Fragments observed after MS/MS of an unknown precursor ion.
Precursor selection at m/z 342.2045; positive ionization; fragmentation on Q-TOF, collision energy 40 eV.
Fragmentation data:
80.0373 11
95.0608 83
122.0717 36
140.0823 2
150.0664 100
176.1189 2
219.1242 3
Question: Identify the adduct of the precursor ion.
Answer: [M+H]+
Question: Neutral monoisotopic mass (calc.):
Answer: 341.1964
Question: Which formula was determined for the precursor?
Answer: C17H24N7O+
Question: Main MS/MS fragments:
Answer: 219.1242 C11H15N4O+, 150.0664 C7H8N3O+, 122.0717 C6H8N3+, 80.0373 C4H4N2+
Question: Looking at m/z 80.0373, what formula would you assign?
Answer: C4H4N2+
Question: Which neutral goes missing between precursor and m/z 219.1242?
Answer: C6H9N3
Question: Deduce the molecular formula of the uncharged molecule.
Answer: C17H23N7O
Question: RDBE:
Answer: 10
Question: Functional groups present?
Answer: amide, aniline nitrogen, piperidine
Question: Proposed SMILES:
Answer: n1(C2CC2)cnnc1C1CCCN(C(=O)c2cnc(N(C)C)cn2)C1
